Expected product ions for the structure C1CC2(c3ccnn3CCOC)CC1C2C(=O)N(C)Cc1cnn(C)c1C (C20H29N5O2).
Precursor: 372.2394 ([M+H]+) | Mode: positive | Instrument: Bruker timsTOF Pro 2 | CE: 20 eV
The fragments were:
mz 372.240 abund 0.76
mz 276.171 abund 0.10
mz 233.129 abund 0.44
mz 191.118 abund 0.03
mz 109.076 abund 1.00
CCS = 192.5
